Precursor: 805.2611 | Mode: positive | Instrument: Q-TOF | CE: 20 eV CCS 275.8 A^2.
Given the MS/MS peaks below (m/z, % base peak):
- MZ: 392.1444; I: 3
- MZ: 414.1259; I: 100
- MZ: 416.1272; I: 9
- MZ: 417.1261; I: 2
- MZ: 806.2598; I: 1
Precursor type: [2M+Na]+. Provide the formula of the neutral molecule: C22H21N3O2S. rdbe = 14.
